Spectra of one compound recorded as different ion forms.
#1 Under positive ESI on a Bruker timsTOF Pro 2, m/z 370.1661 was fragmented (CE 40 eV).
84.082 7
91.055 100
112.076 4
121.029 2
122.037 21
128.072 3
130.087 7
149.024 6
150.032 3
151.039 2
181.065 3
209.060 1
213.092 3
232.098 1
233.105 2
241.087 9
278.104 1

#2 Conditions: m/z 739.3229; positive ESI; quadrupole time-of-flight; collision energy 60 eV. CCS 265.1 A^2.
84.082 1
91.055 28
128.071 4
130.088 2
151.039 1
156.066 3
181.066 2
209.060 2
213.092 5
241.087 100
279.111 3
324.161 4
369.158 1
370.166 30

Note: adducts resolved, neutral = 369.1588 from 370.1661 as [M+H]+; 369.1578 from 739.3229 as [2M+H]+.
Q: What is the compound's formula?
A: C21H23NO5
Q: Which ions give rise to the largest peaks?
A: from the [M+H]+ precursor, 241.087 C15H13O3+; 130.087 C6H12NO2+; 122.037 C7H6O2+; 91.055 C7H7+; 84.082 C5H10N+
Q: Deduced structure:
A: COc1cc(C(=O)N2CCC(C)(C(=O)O)C2)ccc1OCc1ccccc1
